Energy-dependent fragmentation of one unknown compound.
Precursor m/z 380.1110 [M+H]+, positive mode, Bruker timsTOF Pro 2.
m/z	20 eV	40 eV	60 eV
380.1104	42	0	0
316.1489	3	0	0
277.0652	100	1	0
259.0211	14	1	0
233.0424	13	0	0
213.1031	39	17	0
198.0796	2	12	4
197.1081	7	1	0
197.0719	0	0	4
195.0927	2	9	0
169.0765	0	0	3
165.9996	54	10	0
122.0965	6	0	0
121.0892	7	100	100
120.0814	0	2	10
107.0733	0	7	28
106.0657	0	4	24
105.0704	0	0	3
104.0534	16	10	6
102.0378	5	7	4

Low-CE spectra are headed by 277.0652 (C13H13N2O3S+); high-CE spectra are headed by 121.0892 (C8H11N+).
For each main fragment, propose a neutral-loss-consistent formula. 277.0652 C13H13N2O3S+; 213.1031 C13H13N2O+; 198.0796 C12H10N2O+; 165.9996 C4H8NO2S2+; 121.0892 C8H11N+; 120.0814 C8H10N+; 107.0733 C7H9N+; 106.0657 C7H8N+. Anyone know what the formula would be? C17H21N3O3S2. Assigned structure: c1(C)cc(C)cc(NC(=O)c2cc(S(=O)(=O)N3CCSCC3)c[nH]2)c1.
